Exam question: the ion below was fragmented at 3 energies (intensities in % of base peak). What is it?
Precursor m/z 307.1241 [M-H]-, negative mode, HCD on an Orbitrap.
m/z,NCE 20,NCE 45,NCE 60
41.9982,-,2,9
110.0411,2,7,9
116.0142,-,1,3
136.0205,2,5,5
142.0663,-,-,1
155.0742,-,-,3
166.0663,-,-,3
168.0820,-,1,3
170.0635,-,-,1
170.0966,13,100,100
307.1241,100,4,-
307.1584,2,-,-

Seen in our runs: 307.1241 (C19H16FN2O-) tops the low-energy scan, 170.0966 (C12H12N-) tops the high-energy scan.
Q: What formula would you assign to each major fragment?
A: 170.0966 C12H12N-
Q: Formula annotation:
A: C19H17FN2O
Q: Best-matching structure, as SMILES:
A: CCc1nc2ccccc2c(C(=O)Nc2ccc(F)cc2)c1C
